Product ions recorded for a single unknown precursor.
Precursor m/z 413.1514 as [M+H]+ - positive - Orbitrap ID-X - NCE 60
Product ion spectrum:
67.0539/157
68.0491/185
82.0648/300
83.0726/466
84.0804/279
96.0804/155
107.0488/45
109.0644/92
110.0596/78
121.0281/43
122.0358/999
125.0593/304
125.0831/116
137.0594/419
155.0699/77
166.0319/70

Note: [M+H]+ assumed; M = 413.1514 - 1.0073 = 412.1441 Da.
formula_candidates=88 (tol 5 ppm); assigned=C22H24N2O4S; error=-3.8 ppm; rdbe=12
Product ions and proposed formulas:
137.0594 C8H9O2+, loss of C14H16N2O2S
125.0593 C7H9O2+, loss of C15H16N2O2S
122.0358 C7H6O2+, loss of C15H19N2O2S
84.0804 C5H10N+, loss of C17H15NO4S; tetrahydropyridinium (piperidine type)
83.0726 C5H9N+, loss of C17H16NO4S
82.0648 C5H8N+, loss of C17H17NO4S
68.0491 C4H6N+, loss of C18H19NO4S
Each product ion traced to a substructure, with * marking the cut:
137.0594 *COc1ccccc1OC
125.0593 *Oc1ccccc1OC
122.0358 *Oc1ccccc1OC
84.0804 *C1CCN(*)CC1
Compound: COc1ccccc1OCC(=O)N1CCC(Oc2nc3c(C)cccc3s2)CC1; Formula: C22H24N2O4S
Remember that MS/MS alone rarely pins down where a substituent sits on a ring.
